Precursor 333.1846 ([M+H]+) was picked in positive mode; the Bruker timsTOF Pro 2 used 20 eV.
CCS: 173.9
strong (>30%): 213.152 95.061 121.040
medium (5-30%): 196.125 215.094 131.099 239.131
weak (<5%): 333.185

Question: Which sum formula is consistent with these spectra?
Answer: C16H21FN6O
Question: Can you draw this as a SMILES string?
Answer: n1ccc(NC(=O)NCC2CC(F)CN2Cc2cnn(C)c2)cc1
